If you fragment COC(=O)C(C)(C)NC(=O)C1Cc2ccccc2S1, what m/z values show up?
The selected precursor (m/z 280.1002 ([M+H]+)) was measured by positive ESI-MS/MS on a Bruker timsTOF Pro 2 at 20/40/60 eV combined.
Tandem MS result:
masses: [135.0274, 91.0555, 220.0798, 118.0871, 248.0746, 280.1016]
heights: [100, 49, 39, 16, 5, 2]
CCS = 159.4
